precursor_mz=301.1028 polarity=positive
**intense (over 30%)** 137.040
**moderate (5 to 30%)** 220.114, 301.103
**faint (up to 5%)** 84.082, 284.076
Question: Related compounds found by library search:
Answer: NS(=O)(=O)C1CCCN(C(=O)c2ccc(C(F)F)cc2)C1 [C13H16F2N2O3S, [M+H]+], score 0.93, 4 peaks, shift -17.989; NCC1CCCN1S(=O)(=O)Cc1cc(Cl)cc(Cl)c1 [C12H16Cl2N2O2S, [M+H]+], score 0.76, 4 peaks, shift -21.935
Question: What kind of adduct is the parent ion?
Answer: [M+H]+
Question: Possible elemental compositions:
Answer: C12H16N2O7 (-0.8 ppm), C13H17FN2O3S (+3.8 ppm), C24H12 (+5.4 ppm), C14H10F2N6 (+6.7 ppm), C11H21ClO7 (-6.9 ppm); 51 CHNOPSFCl formulas within 10 ppm
Question: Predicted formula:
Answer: C13H17FN2O3S
Question: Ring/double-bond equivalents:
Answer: 6
Question: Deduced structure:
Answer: Cc1cccc(C(=O)N2CCCC(S(N)(=O)=O)C2)c1F
Question: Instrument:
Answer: Bruker timsTOF Pro 2
Question: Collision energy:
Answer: 20 eV
